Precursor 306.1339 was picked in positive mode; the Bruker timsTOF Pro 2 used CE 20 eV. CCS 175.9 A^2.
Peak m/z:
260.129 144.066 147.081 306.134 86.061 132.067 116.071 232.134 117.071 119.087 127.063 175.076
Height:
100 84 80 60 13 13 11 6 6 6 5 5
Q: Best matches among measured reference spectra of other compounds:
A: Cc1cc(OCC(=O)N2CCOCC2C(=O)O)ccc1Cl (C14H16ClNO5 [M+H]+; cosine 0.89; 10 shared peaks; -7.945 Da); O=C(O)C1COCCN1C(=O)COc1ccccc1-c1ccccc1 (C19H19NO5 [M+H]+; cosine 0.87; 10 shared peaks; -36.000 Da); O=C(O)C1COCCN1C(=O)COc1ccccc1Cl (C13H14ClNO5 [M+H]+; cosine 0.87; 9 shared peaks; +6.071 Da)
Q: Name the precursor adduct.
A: [M+H]+
Q: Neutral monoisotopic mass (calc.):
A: 305.1263
Q: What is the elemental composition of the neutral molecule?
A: C16H19NO5
Q: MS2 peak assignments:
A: 260.129 C15H18NO3+; 147.081 C10H11O+; 144.066 C6H10NO3+
Q: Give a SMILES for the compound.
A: O=C(O)C1COCCN1C(=O)COc1ccc2c(c1)CCC2
